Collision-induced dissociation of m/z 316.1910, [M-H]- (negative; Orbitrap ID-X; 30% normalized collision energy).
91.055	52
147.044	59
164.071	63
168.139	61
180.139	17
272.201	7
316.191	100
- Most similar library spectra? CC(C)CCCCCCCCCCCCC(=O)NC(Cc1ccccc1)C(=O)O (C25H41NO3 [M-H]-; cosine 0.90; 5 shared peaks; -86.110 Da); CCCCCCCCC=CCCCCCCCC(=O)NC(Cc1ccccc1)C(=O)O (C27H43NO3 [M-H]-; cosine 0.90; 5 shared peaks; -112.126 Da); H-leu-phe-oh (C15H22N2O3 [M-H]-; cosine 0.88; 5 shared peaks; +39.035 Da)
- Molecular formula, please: C19H27NO3
- The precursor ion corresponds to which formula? C19H26NO3-
- Assigned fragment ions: 180.139 C11H18NO-; 168.139 C10H18NO-; 164.071 C9H10NO2-; 147.044 C9H7O2-; 91.055 C7H7-
- Compound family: Organic acids and derivatives > Carboxylic acids and derivatives > Amino acids, peptides, and analogues
- Compound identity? nateglinide
- Give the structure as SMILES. CC(C)C1CCC(C(=O)NC(Cc2ccccc2)C(=O)O)CC1
